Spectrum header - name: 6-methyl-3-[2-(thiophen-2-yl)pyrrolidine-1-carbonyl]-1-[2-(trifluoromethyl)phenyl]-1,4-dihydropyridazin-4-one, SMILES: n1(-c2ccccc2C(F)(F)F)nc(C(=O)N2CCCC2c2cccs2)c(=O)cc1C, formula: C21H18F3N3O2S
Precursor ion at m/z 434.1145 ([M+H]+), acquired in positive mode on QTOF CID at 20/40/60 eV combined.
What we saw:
97.0108:20 103.0545:12 137.0426:46 253.0589:51 281.0539:20 298.0800:17 434.1152:100
Ion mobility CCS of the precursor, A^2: 184.9
